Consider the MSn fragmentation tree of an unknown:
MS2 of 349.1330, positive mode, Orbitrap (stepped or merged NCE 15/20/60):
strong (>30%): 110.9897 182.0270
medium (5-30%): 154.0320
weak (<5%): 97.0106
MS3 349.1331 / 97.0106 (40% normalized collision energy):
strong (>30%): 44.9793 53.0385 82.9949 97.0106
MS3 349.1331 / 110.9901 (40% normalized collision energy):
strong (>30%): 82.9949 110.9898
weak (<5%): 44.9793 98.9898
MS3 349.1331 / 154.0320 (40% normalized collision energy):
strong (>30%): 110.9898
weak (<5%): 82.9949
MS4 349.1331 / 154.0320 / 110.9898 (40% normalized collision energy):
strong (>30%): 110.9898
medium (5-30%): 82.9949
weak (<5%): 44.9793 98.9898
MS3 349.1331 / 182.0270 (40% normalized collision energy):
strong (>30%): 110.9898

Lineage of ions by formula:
C16H21N4O3S+, minus C11H18N4O2 gives C5H3OS+
C16H21N4O3S+, minus C9H13N3O2 gives C7H8NOS+, minus C2H5N gives C5H3OS+
C16H21N4O3S+, minus C8H13N3O gives C8H8NO2S+
- Ion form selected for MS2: [M+H]+
- Based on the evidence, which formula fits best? C16H20N4O3S
- Inferred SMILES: Cc1noc(C2CCN(C(=O)CN(C)C(=O)c3cccs3)CC2)n1
